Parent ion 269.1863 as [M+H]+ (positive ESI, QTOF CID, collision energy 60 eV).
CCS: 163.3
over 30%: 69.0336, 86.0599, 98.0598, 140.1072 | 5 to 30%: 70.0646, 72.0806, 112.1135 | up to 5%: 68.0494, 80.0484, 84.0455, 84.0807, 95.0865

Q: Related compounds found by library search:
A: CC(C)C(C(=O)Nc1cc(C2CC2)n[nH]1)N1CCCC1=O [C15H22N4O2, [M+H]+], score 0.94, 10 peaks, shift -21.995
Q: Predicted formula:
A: C14H24N2O3
Q: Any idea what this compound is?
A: 3-methyl-N-{[(2R)-oxolan-2-yl]methyl}-2-(2-oxopyrrolidin-1-yl)butanamide
Q: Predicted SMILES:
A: CC(C)C(C(=O)NCC1CCCO1)N1CCCC1=O
